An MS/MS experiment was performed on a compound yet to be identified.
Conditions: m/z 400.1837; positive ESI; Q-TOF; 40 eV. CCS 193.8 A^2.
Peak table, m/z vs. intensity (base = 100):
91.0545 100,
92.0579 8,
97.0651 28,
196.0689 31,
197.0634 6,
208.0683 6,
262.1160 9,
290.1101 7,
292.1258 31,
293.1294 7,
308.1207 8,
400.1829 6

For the [M+H]+ case the neutral comes to 400.1837 - 1.0073 = 399.1764 Da.
Candidates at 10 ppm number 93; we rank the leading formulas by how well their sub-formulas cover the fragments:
C17H29N5O2S2 +0.4 ppm, 100%
C17H21N9O3 -0.8 ppm, 100%
C22H23F2N3O2 +1.5 ppm, 100%
C13H25F3N7O2P +1.2 ppm, 98%
Candidates C22H23F2N3O2 and C17H21N9O3 explain the spectrum equally; C22H23F2N3O2 is correct (+1.5 ppm, RDBE 12).
Which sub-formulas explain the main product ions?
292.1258 C15H16F2N3O+, loss of C7H8O
262.1160 C14H14F2N3+, loss of C8H10O2
196.0689 C9H8F2N3+, loss of C13H16O2
97.0651 C6H9O+, loss of C16H15F2N3O
91.0545 C7H7+, loss of C15H17F2N3O2; benzyl/tropylium
Fragment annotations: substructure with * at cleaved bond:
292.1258 *N(CC1(*)CCOCC1)c1nc(C(F)F)nc2ccccc12
196.0689 *N(*)c1nc(C(F)F)nc2ccccc12
97.0651 *CC1(*)CCOCC1
91.0545 *Cc1ccccc1
Structure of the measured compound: 4-({benzyl[2-(difluoromethyl)quinazolin-4-yl]amino}methyl)oxan-4-ol, C22H23F2N3O2, OC1(CN(Cc2ccccc2)c2nc(C(F)F)nc3ccccc23)CCOCC1.
